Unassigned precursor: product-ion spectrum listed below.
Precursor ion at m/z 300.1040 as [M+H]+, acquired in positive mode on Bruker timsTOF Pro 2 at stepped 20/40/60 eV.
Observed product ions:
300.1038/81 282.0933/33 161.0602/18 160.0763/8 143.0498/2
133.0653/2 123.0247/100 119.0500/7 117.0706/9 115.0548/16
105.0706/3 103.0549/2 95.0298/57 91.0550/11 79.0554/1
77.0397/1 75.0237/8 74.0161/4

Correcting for [M+H]+, the parent compound comes out at 300.1040 - 1.0073 = 299.0967 Da.
Elemental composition C17H14FNO3 (+3.2 ppm, RDBE 11), picked from 40 formulas within 10 ppm.
Fragment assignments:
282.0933 C17H13FNO2+, loss of water (H2O)
161.0602 C10H9O2+, loss of C7H6FNO
123.0247 C7H4FO+, loss of C10H11NO2
95.0298 C6H4F+, loss of C11H11NO3
The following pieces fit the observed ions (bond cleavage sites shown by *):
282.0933 *C(=O)c1cccc2c1CCN(C(=O)c1ccc(F)cc1)C2
161.0602 *CCc1c(C*)cccc1C(=O)O
123.0247 *C(=O)c1ccc(F)cc1
95.0298 *c1ccc(F)cc1
Identity: 2-(4-fluorobenzoyl)-1,2,3,4-tetrahydroisoquinoline-5-carboxylic acid, C17H14FNO3, structure O=C(O)c1cccc2c1CCN(C(=O)c1ccc(F)cc1)C2.
